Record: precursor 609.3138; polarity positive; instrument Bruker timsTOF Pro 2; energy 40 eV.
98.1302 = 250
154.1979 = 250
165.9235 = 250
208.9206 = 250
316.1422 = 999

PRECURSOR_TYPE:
[2M+Na]+
Anyone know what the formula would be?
C16H23NO4
What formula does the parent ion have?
C32H46N2NaO8+
